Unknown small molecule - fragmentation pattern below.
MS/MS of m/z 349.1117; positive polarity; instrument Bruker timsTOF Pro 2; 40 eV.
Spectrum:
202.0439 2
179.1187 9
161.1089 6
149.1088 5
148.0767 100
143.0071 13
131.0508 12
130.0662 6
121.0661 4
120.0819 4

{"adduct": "[M+H]+", "formula": "C18H18ClFN2O2", "smiles": "CN(C(=O)Cc1ccc(F)cc1Cl)C1CCOC1c1cccnc1", "name": "2-(2-chloro-4-fluorophenyl)-N-methyl-N-[(2R,3S)-2-(pyridin-3-yl)oxolan-3-yl]acetamide"}
